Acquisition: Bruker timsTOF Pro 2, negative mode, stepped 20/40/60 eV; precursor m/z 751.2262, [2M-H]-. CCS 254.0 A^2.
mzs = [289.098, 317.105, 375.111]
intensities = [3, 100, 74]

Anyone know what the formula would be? C20H16N4O4. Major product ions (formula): 317.105 C18H13N4O2-. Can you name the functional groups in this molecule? carboxylic acid, amide, benzene ring. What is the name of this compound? 2-{[4-(1-methyl-1H-1,2,3-benzotriazole-5-amido)naphthalen-1-yl]oxy}acetic acid. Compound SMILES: Cn1nnc2cc(C(=O)Nc3ccc(OCC(=O)O)c4ccccc34)ccc21.
